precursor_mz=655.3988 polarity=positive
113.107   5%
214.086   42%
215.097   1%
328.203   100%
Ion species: [2M+H]+. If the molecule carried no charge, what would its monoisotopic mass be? 327.1947. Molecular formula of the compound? C19H25N3O2. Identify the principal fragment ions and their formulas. 328.203 C19H26N3O2+, 214.086 C13H12NO2+, 113.107 C6H13N2+. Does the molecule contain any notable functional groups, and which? amide, tertiary amine, benzene ring, piperazine, furan. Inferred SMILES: CCN1CCN(Cc2ccc(CNC(=O)c3ccco3)cc2)CC1. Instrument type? Bruker timsTOF Pro 2. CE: stepped 20/40/60 eV. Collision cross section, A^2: 244.4.
